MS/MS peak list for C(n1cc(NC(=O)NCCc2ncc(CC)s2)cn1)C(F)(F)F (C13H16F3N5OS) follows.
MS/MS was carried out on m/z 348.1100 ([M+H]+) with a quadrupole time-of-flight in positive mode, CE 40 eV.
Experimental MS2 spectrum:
Dominant (above 30% of base peak): 183.0593, 140.0534, 128.0533
Intermediate (5-30%): 157.0799, 87.0266
Minor (below 5%): 192.0383, 185.0554, 166.0589, 142.0487, 130.0489, 127.0456, 125.0300
